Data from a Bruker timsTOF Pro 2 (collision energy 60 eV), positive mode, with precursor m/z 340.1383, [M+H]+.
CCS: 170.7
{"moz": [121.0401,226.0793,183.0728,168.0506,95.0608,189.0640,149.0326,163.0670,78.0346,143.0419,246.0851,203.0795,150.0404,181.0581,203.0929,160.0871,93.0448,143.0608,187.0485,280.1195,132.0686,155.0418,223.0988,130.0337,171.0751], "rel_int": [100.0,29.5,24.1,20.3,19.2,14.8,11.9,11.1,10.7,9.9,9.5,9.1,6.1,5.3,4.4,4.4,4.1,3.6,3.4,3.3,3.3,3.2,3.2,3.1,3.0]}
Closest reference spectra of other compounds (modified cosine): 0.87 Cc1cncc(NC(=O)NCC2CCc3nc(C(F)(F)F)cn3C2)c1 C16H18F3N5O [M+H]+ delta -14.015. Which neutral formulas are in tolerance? C15H16F3N5O (+1.0 ppm), C14H20F3NO5 (+4.9 ppm), C20H21NO2S (+5.1 ppm), C13H22FNO8 (-5.7 ppm), C10H23ClN7O2P (-8.6 ppm); 51 CHNOPSFCl formulas within 10 ppm. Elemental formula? C15H16F3N5O. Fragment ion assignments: 226.0793 C10H10F2N3O+, 189.0640 C8H8F3N2+, 183.0728 C9H9F2N2+, 163.0670 C9H8FN2+, 149.0326 C5H4F3N2+, 143.0419 C6H5F2N2+, 121.0401 C6H5N2O+, 95.0608 C5H7N2+. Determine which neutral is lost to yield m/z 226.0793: C5H7FN2. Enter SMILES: O=C(NCC1CCc2nc(C(F)(F)F)cn2C1)Nc1cccnc1.
